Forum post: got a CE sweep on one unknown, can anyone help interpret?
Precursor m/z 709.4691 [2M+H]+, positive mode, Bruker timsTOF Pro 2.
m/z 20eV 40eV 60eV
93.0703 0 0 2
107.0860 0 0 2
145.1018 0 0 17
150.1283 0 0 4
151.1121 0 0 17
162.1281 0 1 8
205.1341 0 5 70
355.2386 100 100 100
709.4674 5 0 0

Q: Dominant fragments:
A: 355.2386 C22H31N2O2+, 205.1341 C12H17N2O+, 151.1121 C10H15O+, 145.1018 C11H13+
Q: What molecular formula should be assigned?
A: C22H30N2O2
Q: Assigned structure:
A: O=C(NCCC1Cc2ccccc2C1)NC12CC3CC(CC(O)(C3)C1)C2
